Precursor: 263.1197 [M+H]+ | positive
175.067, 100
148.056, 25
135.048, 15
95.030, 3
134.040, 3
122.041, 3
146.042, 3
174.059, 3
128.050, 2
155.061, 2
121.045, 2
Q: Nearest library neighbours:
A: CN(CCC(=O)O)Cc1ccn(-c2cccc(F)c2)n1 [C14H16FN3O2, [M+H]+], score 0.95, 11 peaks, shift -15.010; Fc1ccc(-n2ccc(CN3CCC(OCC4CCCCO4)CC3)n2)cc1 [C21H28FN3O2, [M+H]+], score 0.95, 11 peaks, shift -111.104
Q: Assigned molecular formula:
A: C14H15FN2O2
Q: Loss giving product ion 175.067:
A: C4H8O2
Q: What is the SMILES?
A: CCCOC(=O)Cc1ccn(-c2ccc(F)cc2)n1
Q: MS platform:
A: Bruker timsTOF Pro 2
Q: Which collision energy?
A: 40 eV
Q: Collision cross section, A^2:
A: 162.5
